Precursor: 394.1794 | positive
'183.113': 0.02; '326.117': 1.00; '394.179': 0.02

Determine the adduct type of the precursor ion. [M+H]+. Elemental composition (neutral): C19H27N3O4S. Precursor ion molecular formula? C19H28N3O4S+. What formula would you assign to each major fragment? 326.117 C14H20N3O4S+. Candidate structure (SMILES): CC12CN(C(=O)COC3CCCC3)CC1CN(S(=O)(=O)c1cccnc1)C2. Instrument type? Orbitrap ID-X. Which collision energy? 20% (normalized).
